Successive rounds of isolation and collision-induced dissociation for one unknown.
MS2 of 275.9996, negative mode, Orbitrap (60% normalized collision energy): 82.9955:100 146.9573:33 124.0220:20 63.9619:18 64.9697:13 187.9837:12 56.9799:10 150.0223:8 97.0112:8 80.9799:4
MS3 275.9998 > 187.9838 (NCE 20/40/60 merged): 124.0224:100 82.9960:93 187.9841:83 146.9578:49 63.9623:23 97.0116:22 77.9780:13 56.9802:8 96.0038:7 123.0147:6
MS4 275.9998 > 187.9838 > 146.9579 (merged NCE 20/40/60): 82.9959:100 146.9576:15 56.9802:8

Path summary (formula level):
C9H10NO5S2- -(C3H4O3)-> C6H6NO2S2- -(C2H3N)-> C4H3O2S2-
{"adduct": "[M-H]-", "formula": "C9H11NO5S2", "smiles": "O=C(O)c1cc(S(=O)(=O)N2CCOCC2)cs1"}
